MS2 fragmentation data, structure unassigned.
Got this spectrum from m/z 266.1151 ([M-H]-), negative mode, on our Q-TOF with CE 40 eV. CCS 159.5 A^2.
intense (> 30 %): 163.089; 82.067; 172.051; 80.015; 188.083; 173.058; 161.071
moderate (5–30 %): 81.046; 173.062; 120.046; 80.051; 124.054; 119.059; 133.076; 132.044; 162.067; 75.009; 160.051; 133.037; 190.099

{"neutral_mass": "267.1219", "precursor_ion": "C12H16N3O4-", "fragments": "172.051 C9H6N3O-; 163.089 C9H11N2O-; 82.067 C5H8N-", "formula": "C12H17N3O4", "rdbe": "6", "groups": "carboxylic acid; amide; methoxy; pyrrolidine; pyrazole", "smiles": "COCC1(C(=O)O)CCCN1C(=O)c1cnn(C)c1"}
